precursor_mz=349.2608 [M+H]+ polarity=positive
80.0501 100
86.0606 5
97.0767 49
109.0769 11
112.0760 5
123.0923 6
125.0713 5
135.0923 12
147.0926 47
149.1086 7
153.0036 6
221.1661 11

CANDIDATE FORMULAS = C16H33FN4O3 (-0.4 ppm), C18H37ClN2O2 (-2.4 ppm), C19H32N4O2 (+2.9 ppm), C24H32N2 (-8.7 ppm), C17H31F3N4 (+9.9 ppm); 13 CHNOPSFCl formulas within 10 ppm
FORMULA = C19H32N4O2
FRAGMENTS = 221.1661 C13H21N2O+, 147.0926 C9H11N2+, 135.0923 C8H11N2+, 97.0767 C5H9N2+, 80.0501 C5H6N+
SMILES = COC1CC(c2nc(C)c(C)[nH]2)N(CC(=O)NCC2CCCCC2)C1
NAME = N-(cyclohexylmethyl)-2-[(2S,4R)-2-(4,5-dimethyl-1H-imidazol-2-yl)-4-methoxypyrrolidin-1-yl]acetamide
INSTRUMENT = Bruker timsTOF Pro 2
COLLISION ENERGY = 60 eV
CCS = 192.3
